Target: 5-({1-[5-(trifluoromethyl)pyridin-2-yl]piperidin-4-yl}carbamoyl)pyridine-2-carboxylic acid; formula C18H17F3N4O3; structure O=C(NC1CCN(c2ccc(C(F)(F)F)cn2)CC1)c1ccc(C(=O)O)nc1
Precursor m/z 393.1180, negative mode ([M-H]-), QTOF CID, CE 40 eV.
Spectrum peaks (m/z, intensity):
78.034:102 120.044:59 133.064:54 135.041:62 147.056:93 161.034:263 175.088:71 199.053:73 214.059:555 270.087:285 273.088:81 349.130:999
CCS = 204.1
